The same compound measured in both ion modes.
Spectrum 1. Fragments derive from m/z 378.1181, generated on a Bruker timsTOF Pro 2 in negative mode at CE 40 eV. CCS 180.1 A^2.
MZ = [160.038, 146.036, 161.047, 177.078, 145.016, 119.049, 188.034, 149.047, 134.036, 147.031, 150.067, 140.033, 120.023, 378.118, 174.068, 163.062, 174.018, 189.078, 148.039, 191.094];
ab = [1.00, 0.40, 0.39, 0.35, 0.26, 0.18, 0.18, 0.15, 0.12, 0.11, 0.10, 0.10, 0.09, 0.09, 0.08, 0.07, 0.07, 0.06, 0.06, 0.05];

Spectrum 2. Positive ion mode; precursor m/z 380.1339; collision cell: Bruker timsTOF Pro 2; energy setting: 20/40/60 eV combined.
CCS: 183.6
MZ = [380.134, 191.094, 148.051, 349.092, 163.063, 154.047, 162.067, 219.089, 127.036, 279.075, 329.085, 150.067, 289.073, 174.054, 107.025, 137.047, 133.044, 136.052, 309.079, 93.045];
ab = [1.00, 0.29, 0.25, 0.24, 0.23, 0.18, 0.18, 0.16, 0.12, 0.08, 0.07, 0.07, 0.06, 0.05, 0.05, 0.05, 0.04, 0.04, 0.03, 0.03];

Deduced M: 379.1254 from 378.1181 as [M-H]-, 379.1266 from 380.1339 as [M+H]+.
Q: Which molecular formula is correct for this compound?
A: C17H16F3N5O2
Q: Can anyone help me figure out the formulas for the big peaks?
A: from the [M+H]+ precursor, 349.092 C16H12F3N4O2+, 329.085 C16H11F2N4O2+, 219.089 C10H11N4O2+
Q: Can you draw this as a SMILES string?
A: CCN(CC(=O)Nc1ccccc1C(F)(F)F)c1ncnc2onc(C)c12
Q: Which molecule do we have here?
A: 2-[ethyl({3-methyl-[1,2]oxazolo[5,4-d]pyrimidin-4-yl})amino]-N-[2-(trifluoromethyl)phenyl]acetamide
